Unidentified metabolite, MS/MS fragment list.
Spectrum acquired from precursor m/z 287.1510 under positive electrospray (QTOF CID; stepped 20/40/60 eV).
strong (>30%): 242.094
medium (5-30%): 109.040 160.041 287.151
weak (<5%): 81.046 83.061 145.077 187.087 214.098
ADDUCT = [M+H]+
FORMULA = C15H18N4O2
GROUPS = amide, benzene ring, imidazole
SMILES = CCNC(=O)c1ccc(C)c(NC(=O)c2cncn2C)c1
NAME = N-[5-(ethylcarbamoyl)-2-methylphenyl]-1-methyl-1H-imidazole-5-carboxamide
